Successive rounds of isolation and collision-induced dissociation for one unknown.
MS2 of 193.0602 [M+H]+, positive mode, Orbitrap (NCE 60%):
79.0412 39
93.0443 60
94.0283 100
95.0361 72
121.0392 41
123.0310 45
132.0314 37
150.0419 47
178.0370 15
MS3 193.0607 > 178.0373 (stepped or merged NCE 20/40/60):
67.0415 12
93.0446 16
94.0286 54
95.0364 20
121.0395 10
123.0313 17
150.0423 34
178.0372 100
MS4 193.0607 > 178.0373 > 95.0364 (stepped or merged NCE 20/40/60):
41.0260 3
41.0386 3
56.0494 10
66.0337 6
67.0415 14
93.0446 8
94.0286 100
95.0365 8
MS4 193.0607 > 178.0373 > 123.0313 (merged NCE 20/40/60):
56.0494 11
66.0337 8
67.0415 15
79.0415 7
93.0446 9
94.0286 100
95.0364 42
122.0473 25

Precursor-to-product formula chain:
C9H9N2O3+ -(CH3)-> C8H6N2O3+ -(C2HNO)-> C6H5NO2+
What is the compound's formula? C9H8N2O3
Propose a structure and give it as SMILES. COc1cccc2c(C(=O)O)cnn12
